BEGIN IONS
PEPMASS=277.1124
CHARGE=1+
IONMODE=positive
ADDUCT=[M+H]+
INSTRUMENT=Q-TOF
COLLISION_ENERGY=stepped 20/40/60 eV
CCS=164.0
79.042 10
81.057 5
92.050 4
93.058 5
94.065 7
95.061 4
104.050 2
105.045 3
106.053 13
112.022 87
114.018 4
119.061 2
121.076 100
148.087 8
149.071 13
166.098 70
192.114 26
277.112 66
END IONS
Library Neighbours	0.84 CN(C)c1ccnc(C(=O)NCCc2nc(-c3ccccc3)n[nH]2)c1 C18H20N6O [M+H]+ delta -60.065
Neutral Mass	276.1045
Formula	C13H16N4OS
Smiles	CC(NC(=O)c1cc(N(C)C)ccn1)c1nccs1
